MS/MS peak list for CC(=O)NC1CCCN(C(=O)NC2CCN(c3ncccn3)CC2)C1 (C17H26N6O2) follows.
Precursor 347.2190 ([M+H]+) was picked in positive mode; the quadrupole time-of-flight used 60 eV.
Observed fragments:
high, 30-100%	84.082 [C5H10N+],108.056 [C5H6N3+],134.072 [C7H8N3+]
mid, 5-30%	79.030 [C4H3N2+],82.066 [C5H8N+],106.039 [C5H4N3+],120.057 [C6H6N3+],126.092 [C7H12NO+],127.088 [C6H11N2O+],133.064,160.086 [C9H10N3+],162.104 [C9H12N3+]
low, 0-5%	81.047,96.056 [C4H6N3+],100.077 [C5H10NO+],110.061 [C6H8NO+],147.078,169.097 [C8H13N2O2+],205.109 [C10H13N4O+]
